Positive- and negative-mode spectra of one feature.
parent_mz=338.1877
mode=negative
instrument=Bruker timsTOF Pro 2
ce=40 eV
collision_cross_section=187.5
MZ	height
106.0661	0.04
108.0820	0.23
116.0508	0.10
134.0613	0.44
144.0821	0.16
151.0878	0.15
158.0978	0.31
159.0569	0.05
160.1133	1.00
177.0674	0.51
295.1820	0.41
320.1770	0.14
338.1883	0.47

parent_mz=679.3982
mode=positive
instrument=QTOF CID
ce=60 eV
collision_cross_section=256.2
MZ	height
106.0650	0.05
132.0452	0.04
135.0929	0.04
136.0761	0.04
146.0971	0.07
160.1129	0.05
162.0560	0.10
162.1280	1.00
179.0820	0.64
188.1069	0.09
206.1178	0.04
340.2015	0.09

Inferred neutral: 339.1950 from 338.1877 as [M-H]-, 339.1955 from 679.3982 as [2M+H]+
Formula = C20H25N3O2
Fragments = from the [2M+H]+ precursor, 340.2015 C20H26N3O2+, 188.1069 C12H14NO+, 179.0820 C9H11N2O2+, 162.1280 C11H16N+, 162.0560 C9H8NO2+
Name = 4-ethyl-2-methyl-5-[3-(propan-2-yl)-2,3-dihydro-1H-indole-1-carbonyl]-1H-pyrrole-3-carboxamide
Smiles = CCc1c(C(=O)N2CC(C(C)C)c3ccccc32)[nH]c(C)c1C(N)=O
